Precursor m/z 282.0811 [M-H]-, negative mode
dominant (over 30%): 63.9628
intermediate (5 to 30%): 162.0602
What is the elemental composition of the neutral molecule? C13H17NO4S. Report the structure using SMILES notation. CC1CCCN(S(=O)(=O)c2cccc(C(=O)O)c2)C1. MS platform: Bruker timsTOF Pro 2. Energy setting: 60 eV. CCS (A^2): 168.7.
